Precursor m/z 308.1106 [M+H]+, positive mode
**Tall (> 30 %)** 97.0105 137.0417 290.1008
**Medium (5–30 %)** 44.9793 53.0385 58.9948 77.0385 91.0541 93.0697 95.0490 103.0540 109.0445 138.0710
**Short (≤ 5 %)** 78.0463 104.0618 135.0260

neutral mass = 307.1042
formula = C16H18FNO2S
fragments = 290.1008 C16H17FNOS+, 137.0417 C8H9S+, 109.0445 C7H6F+, 103.0540 C8H7+, 97.0105 C5H5S+, 93.0697 C7H9+, 91.0541 C7H7+, 77.0385 C6H5+
diagnostic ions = 109.0445 = fluorobenzyl, 91.0541 = benzyl/tropylium, 77.0385 = phenyl
smiles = CC(O)(CNC(=O)Cc1ccc(F)cc1)Cc1ccsc1
instrument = Orbitrap ID-X, MSn scans merged into one pseudo-MS2
collision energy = stepped or merged NCE 15/20/40/60
